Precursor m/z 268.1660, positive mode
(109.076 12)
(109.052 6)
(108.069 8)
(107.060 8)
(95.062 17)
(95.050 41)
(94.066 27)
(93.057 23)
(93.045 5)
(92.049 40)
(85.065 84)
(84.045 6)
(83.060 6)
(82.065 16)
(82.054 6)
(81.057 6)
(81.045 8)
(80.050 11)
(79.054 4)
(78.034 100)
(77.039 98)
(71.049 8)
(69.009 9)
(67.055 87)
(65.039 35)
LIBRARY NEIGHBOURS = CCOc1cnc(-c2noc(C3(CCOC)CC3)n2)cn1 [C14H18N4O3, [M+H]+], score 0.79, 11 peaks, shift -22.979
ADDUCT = [M+H]+
FORMULA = C13H21N3O3
GROUPS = amide, methoxy
SMILES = COCCC1(c2nc(C(C)(C)NC(C)=O)no2)CC1
INSTRUMENT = Bruker timsTOF Pro 2
COLLISION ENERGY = 60 eV
CCS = 159.5
